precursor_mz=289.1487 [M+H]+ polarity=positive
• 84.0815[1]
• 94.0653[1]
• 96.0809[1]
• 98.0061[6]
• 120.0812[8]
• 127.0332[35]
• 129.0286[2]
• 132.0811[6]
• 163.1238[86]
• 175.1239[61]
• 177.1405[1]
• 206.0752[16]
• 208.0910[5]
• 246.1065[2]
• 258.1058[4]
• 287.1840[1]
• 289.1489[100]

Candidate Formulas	C11H23ClF2N2O2 (-0.7 ppm), C15H20N4S (+1.9 ppm), C15H17FN4O (+9.7 ppm); 19 CHNOPSFCl formulas within 10 ppm
Formula	C15H20N4S
Groups	secondary amine, tertiary amine, pyridine, pyrrolidine, thiazole
Smiles	CN1CCC(CNCc2cscn2)C1c1cccnc1
Instrument	Bruker timsTOF Pro 2
Collision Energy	20 eV
Ccs	163.3
